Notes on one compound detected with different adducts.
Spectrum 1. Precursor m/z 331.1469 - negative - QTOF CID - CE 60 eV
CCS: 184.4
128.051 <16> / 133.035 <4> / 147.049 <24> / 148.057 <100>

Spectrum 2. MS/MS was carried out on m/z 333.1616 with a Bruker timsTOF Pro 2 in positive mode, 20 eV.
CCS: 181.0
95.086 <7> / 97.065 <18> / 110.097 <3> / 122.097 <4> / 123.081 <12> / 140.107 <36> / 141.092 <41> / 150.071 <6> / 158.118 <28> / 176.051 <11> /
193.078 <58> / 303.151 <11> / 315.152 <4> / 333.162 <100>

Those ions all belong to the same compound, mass 332.1542 from 331.1469 as [M-H]-, 332.1543 from 333.1616 as [M+H]+.
Q: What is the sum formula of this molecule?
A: C18H21FN2O3
Q: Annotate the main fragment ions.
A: from the [M-H]- precursor, 148.057 C9H7FN-, 147.049 C9H6FN-, 133.035 C8H4FN-, 128.051 C9H6N-
Q: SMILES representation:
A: Cc1ccc(F)c2[nH]c(C(=O)NC3CCOC34CCOCC4)cc12
